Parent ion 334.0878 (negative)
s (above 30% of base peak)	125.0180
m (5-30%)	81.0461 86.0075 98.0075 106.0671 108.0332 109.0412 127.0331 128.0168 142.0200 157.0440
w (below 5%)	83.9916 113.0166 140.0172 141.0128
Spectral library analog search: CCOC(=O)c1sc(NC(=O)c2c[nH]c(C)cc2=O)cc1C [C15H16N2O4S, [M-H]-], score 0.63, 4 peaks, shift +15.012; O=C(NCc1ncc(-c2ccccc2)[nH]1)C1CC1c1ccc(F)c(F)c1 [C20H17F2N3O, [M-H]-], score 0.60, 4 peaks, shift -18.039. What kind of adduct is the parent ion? [M-H]-. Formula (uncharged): C15H17N3O4S. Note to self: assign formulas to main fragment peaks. 157.0440 C6H9N2OS-; 140.0172 C6H6NOS-; 128.0168 C5H6NOS-; 127.0331 C5H7N2S-; 125.0180 C5H5N2S-; 106.0671 C7H8N-; 98.0075 C4H4NS-; 86.0075 C3H4NS-. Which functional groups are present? carboxylic acid; methoxy; urea; benzene ring; thiazole. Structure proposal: COCc1nc(CNC(=O)NCc2ccc(C(=O)O)cc2)cs1. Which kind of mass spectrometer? Bruker timsTOF Pro 2. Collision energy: 40 eV. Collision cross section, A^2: 174.2.
